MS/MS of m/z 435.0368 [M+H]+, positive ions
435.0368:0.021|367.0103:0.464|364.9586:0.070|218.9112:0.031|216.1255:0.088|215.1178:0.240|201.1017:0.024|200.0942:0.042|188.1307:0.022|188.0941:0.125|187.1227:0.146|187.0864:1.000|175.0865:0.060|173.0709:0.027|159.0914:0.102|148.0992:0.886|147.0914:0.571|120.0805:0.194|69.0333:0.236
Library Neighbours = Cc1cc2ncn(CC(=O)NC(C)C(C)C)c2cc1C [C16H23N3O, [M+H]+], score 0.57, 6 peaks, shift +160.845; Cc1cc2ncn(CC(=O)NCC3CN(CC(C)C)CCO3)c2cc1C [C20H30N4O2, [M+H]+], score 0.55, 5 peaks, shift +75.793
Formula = C19H19BrN2O3S
Precursor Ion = C19H20BrN2O3S+
Groups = amide; aniline nitrogen; sulfonamide; benzene ring; aryl bromide
Smiles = O=C(C1CC1)N1CCCc2ccc(NS(=O)(=O)c3ccc(Br)cc3)cc21
Instrument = Orbitrap ID-X
Collision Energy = NCE 45%
